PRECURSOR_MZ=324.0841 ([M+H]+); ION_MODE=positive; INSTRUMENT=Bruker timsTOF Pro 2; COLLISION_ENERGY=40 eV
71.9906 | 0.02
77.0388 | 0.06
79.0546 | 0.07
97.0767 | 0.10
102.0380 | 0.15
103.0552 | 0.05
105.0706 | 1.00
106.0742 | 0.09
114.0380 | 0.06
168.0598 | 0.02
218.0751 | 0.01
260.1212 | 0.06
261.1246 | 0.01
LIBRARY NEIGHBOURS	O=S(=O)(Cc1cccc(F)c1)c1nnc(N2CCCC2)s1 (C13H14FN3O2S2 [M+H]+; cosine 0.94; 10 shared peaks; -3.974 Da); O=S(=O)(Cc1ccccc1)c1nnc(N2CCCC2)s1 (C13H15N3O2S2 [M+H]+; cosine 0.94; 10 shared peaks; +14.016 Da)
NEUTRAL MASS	323.0762
FORMULA	C14H17N3O2S2
FRAGMENTS	105.0706 C8H9+, 103.0552 C8H7+, 79.0546 C6H7+, 77.0388 C6H5+
DIAGNOSTIC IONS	77.0388 = phenyl
GROUPS	sulfone; benzene ring; pyrrolidine
SMILES	n1nc(S(=O)(=O)Cc2cccc(C)c2)sc1N1CCCC1
